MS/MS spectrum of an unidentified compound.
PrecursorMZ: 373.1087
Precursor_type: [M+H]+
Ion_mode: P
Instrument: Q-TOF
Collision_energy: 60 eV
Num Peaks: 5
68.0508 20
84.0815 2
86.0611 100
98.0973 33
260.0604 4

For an [M+H]+ ion, the uncharged species has mass 373.1087 - 1.0073 = 372.1014 Da.
Mass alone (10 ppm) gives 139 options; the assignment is C17H22Cl2N2O3, error +1.8 ppm, RDBE 7.
MS2 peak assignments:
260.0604 C12H16Cl2NO+, loss of C5H7NO2
98.0973 C6H12N+, loss of C11H11Cl2NO3
86.0611 C4H8NO+, loss of C13H15Cl2NO2
68.0508 C4H6N+, loss of C13H17Cl2NO3
These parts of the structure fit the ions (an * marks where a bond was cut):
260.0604 *N1CCC(COc2cc(Cl)cc(Cl)c2)CC1
98.0973 *CC1CCN(*)CC1
86.0611 *C1CC(O)CN1
68.0508 *C1CNC(*)C1
We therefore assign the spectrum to O=C(C1CC(O)CN1)N1CCC(COc2cc(Cl)cc(Cl)c2)CC1, a compound of formula C17H22Cl2N2O3.
